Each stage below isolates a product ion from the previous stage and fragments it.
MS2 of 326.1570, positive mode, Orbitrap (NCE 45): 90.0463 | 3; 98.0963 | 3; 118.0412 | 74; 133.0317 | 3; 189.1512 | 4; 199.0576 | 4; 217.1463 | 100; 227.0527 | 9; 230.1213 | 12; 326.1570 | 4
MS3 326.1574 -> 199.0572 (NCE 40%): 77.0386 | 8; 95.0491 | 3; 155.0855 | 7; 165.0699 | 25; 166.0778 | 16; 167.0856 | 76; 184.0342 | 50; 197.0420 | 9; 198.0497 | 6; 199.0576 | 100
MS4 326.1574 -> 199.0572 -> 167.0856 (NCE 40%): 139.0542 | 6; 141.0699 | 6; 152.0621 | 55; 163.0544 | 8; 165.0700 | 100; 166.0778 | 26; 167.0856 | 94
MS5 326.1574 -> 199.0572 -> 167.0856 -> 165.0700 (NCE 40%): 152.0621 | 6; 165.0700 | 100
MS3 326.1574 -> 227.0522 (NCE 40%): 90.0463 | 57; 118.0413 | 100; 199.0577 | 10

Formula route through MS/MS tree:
C20H24NOS+ -(C7H13NO)-> C13H11S+ -(S)-> C13H11+ -(H2)-> C13H9+
C20H24NOS+ -(C6H13N)-> C14H11OS+
{"adduct": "[M+H]+", "formula": "C20H23NOS", "smiles": "C1CCCN(C(=O)c2ccc(CSc3ccccc3)cc2)CC1", "name": "1-azepanyl-[4-[(phenylthio)methyl]phenyl]methanone"}
